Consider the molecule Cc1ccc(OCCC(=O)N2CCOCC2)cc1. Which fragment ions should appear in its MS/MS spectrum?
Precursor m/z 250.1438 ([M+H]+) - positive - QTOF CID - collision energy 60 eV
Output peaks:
70.0297/14 (C3H4NO+), 70.0665/6 (C4H8N+), 77.0399/9 (C6H5+), 88.0764/16 (C4H10NO+), 91.0553/100 (C7H7+), 93.0712/3 (C7H9+), 114.0558/16 (C5H8NO2+), 114.0927/14 (C6H12NO+), 142.0873/3 (C7H12NO2+)
CCS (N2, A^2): 160.5
